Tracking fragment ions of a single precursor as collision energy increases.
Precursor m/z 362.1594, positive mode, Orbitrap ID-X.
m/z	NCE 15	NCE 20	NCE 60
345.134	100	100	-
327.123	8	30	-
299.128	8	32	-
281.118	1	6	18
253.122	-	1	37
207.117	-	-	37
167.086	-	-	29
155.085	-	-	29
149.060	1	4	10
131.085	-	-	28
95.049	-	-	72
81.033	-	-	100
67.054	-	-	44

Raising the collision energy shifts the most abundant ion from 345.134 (C19H21O6+) to 81.033 (C5H5O+).
Which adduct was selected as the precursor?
[M+NH4]+
Which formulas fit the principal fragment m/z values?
345.134 C19H21O6+; 327.123 C19H19O5+; 299.128 C18H19O4+; 281.118 C18H17O3+; 253.122 C17H17O2+; 207.117 C16H15+; 167.086 C13H11+; 155.085 C12H11+
Formula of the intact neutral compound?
C19H20O6
Best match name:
Teucrin A
Resolved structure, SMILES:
CC1C(O)C2OC(=O)C3=C2C(CCC3)C12CC(c1ccoc1)OC2=O
